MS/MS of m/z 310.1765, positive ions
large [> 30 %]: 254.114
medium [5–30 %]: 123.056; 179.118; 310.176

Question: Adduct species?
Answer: [M+H]+
Question: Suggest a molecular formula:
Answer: C15H23N3O4
Question: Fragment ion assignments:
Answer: 254.114 C11H16N3O4+, 179.118 C10H15N2O+, 123.056 C6H7N2O+
Question: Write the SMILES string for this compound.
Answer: CCc1c(C(=O)N2CCOC(C(=O)O)C2)cnn1C(C)(C)C
Question: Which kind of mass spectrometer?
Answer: Bruker timsTOF Pro 2
Question: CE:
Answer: 20 eV
Question: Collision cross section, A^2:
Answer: 172.1
